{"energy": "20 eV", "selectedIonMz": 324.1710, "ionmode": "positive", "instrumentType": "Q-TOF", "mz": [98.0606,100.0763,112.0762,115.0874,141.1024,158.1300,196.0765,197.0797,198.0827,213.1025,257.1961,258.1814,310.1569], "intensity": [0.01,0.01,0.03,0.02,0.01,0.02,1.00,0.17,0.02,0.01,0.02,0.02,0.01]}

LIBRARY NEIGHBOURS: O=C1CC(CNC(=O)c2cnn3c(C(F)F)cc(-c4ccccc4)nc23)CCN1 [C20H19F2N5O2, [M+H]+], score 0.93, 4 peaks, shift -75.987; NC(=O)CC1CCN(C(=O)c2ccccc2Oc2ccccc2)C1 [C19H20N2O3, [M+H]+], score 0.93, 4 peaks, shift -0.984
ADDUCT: [M+H]+
FORMULA: C19H21N3O2
FRAGMENTS: 196.0765 C13H10NO+
SMILES: O=C(NC1COC2(CNC2)C1)c1ccccc1Nc1ccccc1
